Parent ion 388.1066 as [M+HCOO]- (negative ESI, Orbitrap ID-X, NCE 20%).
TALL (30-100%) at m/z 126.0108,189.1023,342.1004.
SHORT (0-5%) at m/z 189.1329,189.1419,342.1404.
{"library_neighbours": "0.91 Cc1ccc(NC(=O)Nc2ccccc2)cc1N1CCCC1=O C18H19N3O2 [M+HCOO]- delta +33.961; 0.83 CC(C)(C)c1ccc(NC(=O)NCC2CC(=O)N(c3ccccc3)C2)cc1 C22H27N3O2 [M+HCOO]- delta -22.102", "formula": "C18H18ClN3O2", "fragments": "342.1004 C18H17ClN3O2-", "rdbe": "11", "smiles": "O=C(Nc1ccc(C(=O)N2CCCC2)cc1)Nc1cccc(Cl)c1", "name": "N-(3-chlorophenyl)-N'-[4-(1-pyrrolidinylcarbonyl)phenyl]urea"}
